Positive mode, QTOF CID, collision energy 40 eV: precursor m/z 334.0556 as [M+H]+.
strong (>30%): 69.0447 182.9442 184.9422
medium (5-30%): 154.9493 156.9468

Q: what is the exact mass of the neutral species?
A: 333.0477
Q: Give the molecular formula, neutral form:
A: C15H16BrN3O
Q: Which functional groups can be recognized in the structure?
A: amide; benzene ring; imidazole; aryl bromide
Q: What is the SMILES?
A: O=C(NC1CCCC1n1ccnc1)c1ccc(Br)cc1
